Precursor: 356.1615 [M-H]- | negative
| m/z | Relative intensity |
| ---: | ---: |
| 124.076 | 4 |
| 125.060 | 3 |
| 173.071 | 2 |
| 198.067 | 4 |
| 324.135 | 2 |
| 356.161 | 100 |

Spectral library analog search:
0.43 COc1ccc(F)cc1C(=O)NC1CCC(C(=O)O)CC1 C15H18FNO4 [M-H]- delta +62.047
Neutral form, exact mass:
357.1689
Possible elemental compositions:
C19H23N3O4 (-0.2 ppm), C15H27F3NO3P (+2.0 ppm), C14H26F3N3O2S (-2.8 ppm), C15H30F2NO2PS (-4.2 ppm), C17H28NO5P (-4.9 ppm); 28 CHNOPSFCl formulas within 5 ppm
Neutral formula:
C19H23N3O4
For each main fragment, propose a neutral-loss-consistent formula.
198.067 C11H8N3O-, 124.076 C7H10NO-
From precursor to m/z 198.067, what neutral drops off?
C8H14O3
Annotated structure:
COc1ccccc1-c1nn(C)cc1C(=O)NC1CCC(C(=O)O)CC1
Chemical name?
4-[3-(2-methoxyphenyl)-1-methyl-1H-pyrazole-4-amido]cyclohexane-1-carboxylic acid
Instrument:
Orbitrap ID-X
Energy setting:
20% (normalized)
